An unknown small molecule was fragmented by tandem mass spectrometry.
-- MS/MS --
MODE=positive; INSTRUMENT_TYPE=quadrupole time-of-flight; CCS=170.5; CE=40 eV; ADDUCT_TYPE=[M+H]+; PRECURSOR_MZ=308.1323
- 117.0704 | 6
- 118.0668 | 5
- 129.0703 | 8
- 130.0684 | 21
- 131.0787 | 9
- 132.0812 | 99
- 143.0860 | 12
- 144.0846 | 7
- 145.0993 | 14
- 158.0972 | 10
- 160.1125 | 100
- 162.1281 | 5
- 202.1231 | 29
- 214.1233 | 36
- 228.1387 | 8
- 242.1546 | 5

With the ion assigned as [M+H]+, the free molecule has mass 308.1323 - 1.0073 = 307.1250.
Mass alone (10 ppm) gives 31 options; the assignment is C16H21NO3S, error +2.6 ppm, RDBE 7.
Formulas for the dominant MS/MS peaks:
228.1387 C15H18NO+, loss of CH4O2S
214.1233 C14H16NO+, loss of C2H6O2S
202.1231 C13H16NO+, loss of C3H6O2S
160.1125 C11H14N+, loss of C5H8O3S
158.0972 C11H12N+, loss of C5H10O3S
143.0860 C11H11+, loss of C5H11NO3S
132.0812 C9H10N+, loss of C7H12O3S
129.0703 C10H9+, loss of C6H13NO3S
117.0704 C9H9+, loss of C7H13NO3S
It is 3-[2-(3-ethyl-1,2,3,4-tetrahydroisoquinolin-2-yl)-2-oxoethyl]-1lambda6-thietane-1,1-dione, C16H21NO3S; SMILES string CCC1Cc2ccccc2CN1C(=O)CC1CS(=O)(=O)C1.
